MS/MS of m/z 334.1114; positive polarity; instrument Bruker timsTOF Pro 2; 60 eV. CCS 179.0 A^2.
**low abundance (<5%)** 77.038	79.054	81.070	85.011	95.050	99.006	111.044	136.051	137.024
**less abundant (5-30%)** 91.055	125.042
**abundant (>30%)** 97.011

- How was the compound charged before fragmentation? [M+H]+
- Assigned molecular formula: C17H19NO4S
- Groups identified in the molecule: amide; methoxy; benzene ring; thiophene
- Structure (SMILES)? CCC(NC(=O)c1cc(OC)c2c(c1)OCCO2)c1cccs1
